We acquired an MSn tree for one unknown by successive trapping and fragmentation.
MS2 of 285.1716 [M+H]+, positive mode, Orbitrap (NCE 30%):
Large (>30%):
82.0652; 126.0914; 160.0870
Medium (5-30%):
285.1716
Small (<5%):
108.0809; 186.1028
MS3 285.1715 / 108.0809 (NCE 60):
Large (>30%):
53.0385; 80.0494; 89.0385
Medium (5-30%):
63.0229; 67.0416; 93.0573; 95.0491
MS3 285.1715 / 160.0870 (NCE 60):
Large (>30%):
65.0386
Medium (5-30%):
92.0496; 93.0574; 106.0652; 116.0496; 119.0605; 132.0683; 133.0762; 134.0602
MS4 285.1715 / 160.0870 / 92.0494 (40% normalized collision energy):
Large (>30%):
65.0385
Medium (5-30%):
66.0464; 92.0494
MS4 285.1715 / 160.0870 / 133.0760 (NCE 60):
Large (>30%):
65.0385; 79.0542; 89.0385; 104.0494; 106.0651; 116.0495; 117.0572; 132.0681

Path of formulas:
C16H21N4O+, minus C9H11N3O gives C7H10N+
C16H21N4O+, minus C7H11NO gives C9H10N3+, minus C3H4N2 gives C6H6N+
C16H21N4O+, minus C7H11NO gives C9H10N3+, minus CHN gives C8H9N2+
Question: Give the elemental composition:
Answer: C16H20N4O
Question: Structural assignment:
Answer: O=C(CCC1CCNC1)Nc1ccc(-n2cccn2)cc1
